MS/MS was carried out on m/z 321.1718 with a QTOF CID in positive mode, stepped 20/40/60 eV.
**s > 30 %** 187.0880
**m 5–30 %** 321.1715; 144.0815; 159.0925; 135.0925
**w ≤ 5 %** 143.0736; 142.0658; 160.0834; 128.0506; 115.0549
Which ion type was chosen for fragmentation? [M+H]+. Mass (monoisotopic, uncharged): 320.1637. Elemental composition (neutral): C19H20N4O. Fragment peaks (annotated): 187.0880 C11H11N2O+, 159.0925 C10H11N2+, 144.0815 C10H10N+, 143.0736 C10H9N+, 135.0925 C8H11N2+. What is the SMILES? N(C(=O)c1cc(C)nc2ccccc12)C1CCCc2c1cnn2C. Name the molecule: 2-methyl-N-(1-methyl-4,5,6,7-tetrahydro-1H-indazol-4-yl)quinoline-4-carboxamide.
